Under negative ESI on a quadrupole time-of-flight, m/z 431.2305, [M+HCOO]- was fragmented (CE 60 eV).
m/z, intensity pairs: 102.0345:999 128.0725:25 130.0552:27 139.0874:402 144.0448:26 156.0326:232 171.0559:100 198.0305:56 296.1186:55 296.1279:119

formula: C21H30N4O3
smiles: CN(Cc1ccc(C#N)cc1)C(=O)NCC1CCCCN1C(=O)OC(C)(C)C
